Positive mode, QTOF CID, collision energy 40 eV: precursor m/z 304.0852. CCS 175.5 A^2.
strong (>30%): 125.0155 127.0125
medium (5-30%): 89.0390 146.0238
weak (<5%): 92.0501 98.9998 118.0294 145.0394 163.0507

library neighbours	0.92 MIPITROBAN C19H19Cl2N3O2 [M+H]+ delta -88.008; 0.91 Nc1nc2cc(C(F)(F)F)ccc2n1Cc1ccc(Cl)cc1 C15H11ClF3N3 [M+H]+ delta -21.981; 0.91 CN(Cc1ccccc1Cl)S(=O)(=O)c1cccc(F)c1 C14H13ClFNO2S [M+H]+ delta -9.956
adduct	[M+H]+
formula	C15H14ClN3O2
fragments	146.0238 C8H4NO2+; 125.0155 C7H6Cl+; 89.0390 C7H5+
smiles	NC(=O)Nc1cccc(C(=O)NCc2cccc(Cl)c2)c1
name	3-(carbamoylamino)-N-[(3-chlorophenyl)methyl]benzamide
